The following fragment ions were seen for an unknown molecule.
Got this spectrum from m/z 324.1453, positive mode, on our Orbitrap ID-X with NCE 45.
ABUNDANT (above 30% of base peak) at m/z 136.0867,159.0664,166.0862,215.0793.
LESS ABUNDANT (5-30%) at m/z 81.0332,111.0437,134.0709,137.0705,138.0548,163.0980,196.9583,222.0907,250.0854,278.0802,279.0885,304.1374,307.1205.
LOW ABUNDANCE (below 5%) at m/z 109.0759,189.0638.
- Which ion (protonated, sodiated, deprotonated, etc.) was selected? [M+H]+
- Molecular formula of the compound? C17H17N5O2
- Top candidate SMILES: CCOc1cc(C2N=C(N)Nc3nc4ccccc4n32)ccc1O
